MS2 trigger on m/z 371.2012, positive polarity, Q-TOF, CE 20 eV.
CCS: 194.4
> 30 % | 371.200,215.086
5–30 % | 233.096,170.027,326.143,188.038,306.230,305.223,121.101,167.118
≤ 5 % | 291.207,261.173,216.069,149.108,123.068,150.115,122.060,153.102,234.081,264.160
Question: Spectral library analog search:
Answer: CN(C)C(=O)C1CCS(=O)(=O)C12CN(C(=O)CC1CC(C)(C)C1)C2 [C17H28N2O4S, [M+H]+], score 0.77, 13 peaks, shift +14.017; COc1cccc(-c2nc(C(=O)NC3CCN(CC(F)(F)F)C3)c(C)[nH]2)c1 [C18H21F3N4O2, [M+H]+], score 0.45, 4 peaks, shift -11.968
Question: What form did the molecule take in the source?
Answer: [M+H]+
Question: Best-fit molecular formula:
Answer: C18H30N2O4S
Question: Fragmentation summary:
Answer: 326.143 C16H24NO4S+, 306.230 C18H30N2O2+, 305.223 C18H29N2O2+, 188.038 C7H10NO3S+, 170.027 C7H8NO2S+
Question: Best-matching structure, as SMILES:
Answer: CN(C)C(=O)C1CCS(=O)(=O)C12CN(C(=O)CCCC1CCCC1)C2
